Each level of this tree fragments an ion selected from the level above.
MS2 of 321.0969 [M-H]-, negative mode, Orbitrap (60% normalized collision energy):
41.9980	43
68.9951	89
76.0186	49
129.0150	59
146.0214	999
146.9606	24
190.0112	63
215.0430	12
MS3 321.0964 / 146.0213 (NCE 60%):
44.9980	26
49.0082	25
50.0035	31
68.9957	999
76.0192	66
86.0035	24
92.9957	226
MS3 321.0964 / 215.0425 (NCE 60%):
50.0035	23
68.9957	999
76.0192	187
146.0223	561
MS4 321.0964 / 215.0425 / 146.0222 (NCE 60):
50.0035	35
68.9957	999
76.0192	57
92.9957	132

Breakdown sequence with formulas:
C15H12F3N4O-, minus C9H9N3O gives C6H3F3N-
- Deduce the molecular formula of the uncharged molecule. C15H13F3N4O
- Give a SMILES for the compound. O=C(NC1CN(c2ccccn2)C1)c1ccc(C(F)(F)F)nc1
- Library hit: N-[1-(pyridin-2-yl)azetidin-3-yl]-6-(trifluoromethyl)pyridine-3-carboxamide
